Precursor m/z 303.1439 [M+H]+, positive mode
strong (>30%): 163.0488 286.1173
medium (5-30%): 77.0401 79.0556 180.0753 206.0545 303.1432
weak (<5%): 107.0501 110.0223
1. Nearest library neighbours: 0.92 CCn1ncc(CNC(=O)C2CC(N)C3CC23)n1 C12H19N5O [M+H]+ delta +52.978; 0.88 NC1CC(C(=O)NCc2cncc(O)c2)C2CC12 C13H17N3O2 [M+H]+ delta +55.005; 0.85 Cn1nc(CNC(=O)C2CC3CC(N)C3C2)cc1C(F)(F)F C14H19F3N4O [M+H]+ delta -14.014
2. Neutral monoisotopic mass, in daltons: 302.1354
3. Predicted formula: C13H17F3N4O
4. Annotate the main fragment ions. 286.1173 C13H15F3N3O+; 206.0545 C7H7F3N3O+; 180.0753 C6H9F3N3+; 163.0488 C6H6F3N2+
5. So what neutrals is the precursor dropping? H3N (ammonia) to 286.1173
6. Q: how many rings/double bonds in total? 6
7. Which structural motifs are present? amide; primary amine; pyrazole; trifluoromethyl
8. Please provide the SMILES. Cn1nc(CNC(=O)C2CC(N)C3CC23)cc1C(F)(F)F
9. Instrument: Bruker timsTOF Pro 2
10. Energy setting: stepped 20/40/60 eV
11. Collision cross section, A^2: 173.9
